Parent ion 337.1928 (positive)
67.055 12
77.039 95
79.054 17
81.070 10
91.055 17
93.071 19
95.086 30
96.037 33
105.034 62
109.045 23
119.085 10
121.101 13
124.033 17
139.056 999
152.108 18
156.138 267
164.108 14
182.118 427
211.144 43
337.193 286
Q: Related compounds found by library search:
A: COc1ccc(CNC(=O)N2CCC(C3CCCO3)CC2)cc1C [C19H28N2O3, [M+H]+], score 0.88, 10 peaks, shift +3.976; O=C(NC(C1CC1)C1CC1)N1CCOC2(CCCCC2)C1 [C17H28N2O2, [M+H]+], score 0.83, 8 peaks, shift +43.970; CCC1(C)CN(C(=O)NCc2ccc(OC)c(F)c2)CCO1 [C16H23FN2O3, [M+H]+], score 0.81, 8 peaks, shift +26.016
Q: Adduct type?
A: [M+H]+
Q: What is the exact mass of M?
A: 336.1849
Q: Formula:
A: C18H25FN2O3
Q: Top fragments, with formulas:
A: 211.144 C11H19N2O2+, 182.118 C10H16NO2+, 156.138 C9H18NO+, 139.056 C8H8FO+, 105.034 C7H5O+, 96.037 C6H5F+, 95.086 C7H11+, 77.039 C6H5+
Q: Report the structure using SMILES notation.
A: COc1ccc(CNC(=O)N2CCC(C3CCOCC3)C2)cc1F
Q: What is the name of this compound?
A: N-[(3-fluoro-4-methoxyphenyl)methyl]-3-(oxan-4-yl)pyrrolidine-1-carboxamide
Q: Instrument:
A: Bruker timsTOF Pro 2
Q: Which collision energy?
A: 20/40/60 eV combined
Q: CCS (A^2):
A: 187.5
